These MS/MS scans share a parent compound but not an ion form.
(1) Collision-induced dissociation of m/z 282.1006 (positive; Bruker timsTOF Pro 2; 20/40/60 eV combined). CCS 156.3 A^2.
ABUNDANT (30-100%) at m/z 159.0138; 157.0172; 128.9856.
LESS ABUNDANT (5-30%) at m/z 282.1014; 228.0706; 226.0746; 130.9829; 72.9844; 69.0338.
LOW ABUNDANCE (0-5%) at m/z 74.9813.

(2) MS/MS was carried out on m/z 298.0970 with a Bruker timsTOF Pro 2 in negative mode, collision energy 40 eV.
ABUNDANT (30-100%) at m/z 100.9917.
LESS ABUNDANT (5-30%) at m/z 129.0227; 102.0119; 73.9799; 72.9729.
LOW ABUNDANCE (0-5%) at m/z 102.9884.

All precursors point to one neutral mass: 299.1039 from 282.1006 as [M+H-H2O]+, 299.1043 from 298.0970 as [M-H]-.
1. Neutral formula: C13H18ClN3O3
2. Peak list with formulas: from the [M-H]- precursor, 129.0227 C5H6ClN2-, 100.9917 C3H2ClN2-
3. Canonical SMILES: CCn1ncc(Cl)c1C(=O)N(CC(C)C(=O)O)C1CC1
